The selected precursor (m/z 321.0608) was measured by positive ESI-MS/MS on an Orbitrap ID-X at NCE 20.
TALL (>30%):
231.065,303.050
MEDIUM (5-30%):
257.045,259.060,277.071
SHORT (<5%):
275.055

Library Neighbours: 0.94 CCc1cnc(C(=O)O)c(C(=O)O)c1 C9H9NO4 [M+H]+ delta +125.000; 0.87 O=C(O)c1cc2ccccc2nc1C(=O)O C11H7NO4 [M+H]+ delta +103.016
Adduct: [M+H]+
Neutral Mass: 320.0532
Formula: C15H12O8
Fragments: 303.050 C15H11O7+; 277.071 C14H13O6+; 259.060 C14H11O5+; 257.045 C14H9O5+; 231.065 C13H11O4+
Class: Benzoic acids and derivatives
Smiles: Oc1cc(OC)cc(-c2c(C)cc(C(=O)O)oc2=O)c1C(=O)O
Name: alternarian acid
Reported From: Alternaria mali
